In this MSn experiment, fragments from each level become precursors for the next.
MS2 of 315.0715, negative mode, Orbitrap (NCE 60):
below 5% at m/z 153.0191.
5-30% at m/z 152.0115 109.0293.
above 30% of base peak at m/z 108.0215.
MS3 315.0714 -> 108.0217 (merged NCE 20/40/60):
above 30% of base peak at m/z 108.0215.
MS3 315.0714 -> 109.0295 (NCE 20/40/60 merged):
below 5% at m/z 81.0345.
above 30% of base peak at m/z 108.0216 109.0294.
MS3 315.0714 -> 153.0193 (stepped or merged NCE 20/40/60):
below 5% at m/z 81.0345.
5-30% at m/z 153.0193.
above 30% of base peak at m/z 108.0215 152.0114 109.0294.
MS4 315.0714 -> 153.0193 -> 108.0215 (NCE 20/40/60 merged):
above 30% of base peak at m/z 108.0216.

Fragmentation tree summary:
C13H15O9- -(C7H11O7)-> C6H4O2-
C13H15O9- -(C7H10O7)-> C6H5O2-
C13H15O9- -(C6H10O5)-> C7H5O4- -(CHO2)-> C6H4O2-
1. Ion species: [M-H]-
2. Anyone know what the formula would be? C13H16O9
3. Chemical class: Organooxygen compounds / Carbohydrates and carbohydrate conjugates
4. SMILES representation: O=C(O)c1cc(OC2OC(CO)C(O)C(O)C2O)ccc1O
